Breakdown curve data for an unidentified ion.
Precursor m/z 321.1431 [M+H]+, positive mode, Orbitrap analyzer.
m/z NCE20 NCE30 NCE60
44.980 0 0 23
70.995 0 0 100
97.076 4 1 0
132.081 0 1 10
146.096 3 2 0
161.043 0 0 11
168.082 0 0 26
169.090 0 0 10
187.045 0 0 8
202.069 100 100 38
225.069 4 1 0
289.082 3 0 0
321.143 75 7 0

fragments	202.069 C12H12NS+, 132.081 C6H11FNO+
formula	C17H21FN2OS
smiles	n1c(CN2CC(F)CC2CO)csc1CCc1ccccc1
